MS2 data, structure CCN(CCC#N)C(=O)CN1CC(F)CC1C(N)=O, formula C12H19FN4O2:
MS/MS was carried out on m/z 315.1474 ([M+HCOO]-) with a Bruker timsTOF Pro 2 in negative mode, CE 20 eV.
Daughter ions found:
178.0996: 6%; 196.1088: 61% = C9H14N3O2-; 216.1141: 100% = C12H14N3O-; 216.1461: 4%; 269.1399: 3% = C12H18FN4O2-
CCS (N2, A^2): 167.8
